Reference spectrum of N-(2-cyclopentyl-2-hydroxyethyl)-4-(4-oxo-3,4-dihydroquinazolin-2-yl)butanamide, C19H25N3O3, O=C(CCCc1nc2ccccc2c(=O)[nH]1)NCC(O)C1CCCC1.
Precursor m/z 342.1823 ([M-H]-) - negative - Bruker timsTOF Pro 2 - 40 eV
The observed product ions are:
strong (>30%): 159.056 [C9H7N2O-] 171.056 [C10H7N2O-]
medium (5-30%): 213.067 [C12H9N2O2-] 342.182 [C19H24N3O3-]
weak (<5%): 168.103 [C9H14NO2-]
CCS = 186.2
